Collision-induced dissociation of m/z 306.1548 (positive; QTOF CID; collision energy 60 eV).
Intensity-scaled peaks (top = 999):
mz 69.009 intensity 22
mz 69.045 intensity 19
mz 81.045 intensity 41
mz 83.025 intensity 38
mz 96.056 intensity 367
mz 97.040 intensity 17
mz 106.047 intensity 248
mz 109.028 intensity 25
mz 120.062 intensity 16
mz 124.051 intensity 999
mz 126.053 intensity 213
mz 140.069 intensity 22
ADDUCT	[M+H]+
FORMULA	C12H18F3N5O
NAME	3-methyl-N-(1-methyl-1H-pyrazol-3-yl)-4-(2,2,2-trifluoroethyl)piperazine-1-carboxamide
SMILES	CC1CN(C(=O)Nc2ccn(C)n2)CCN1CC(F)(F)F
